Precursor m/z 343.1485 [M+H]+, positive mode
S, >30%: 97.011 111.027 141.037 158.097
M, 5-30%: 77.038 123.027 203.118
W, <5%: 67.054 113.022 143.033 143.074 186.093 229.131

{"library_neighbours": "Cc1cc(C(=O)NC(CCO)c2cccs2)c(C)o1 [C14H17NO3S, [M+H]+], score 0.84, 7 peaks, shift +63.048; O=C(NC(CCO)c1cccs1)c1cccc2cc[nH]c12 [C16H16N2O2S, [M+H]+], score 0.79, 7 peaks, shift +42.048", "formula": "C19H22N2O2S", "fragments": "203.118 C12H15N2O+; 158.097 C11H12N+; 141.037 C7H9OS+; 111.027 C6H7S+; 97.011 C5H5S+", "diagnostic_ions": "77.038 = phenyl", "smiles": "CCc1cccc2c(CC(=O)NC(CCO)c3cccs3)c[nH]c12", "instrument": "Bruker timsTOF Pro 2", "collision_energy": "stepped 20/40/60 eV", "ccs": "177.5"}
